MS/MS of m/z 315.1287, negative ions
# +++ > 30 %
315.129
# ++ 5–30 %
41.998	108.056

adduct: [M-H]-
neutral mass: 316.1358
candidate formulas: C17H26Cl2O (-0.3 ppm), C16H20N4OS (+0.6 ppm), C14H22FN2O3P (+2.4 ppm), C13H21FN4O2S (-3.0 ppm), C11H24O10 (-3.1 ppm); 22 CHNOPSFCl formulas within 5 ppm
formula: C16H20N4OS
fragments: 108.056 C5H6N3-, 41.998 CNO-
diagnostic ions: 41.998 = cyanate
smiles: Cc1csc(C(=O)N2CCC(Nc3cc(C)ncn3)CC2)c1
instrument: Orbitrap ID-X
collision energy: NCE 20
